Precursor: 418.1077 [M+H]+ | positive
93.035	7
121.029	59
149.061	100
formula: C19H19N3O6S
groups: ester; methoxy; benzene ring; pyrazole
smiles: CCOc1ccccc1C(=O)Oc1cc(N)n(S(=O)(=O)c2ccc(OC)cc2)n1
instrument: Bruker timsTOF Pro 2
collision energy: stepped 20/40/60 eV
ccs: 285.6
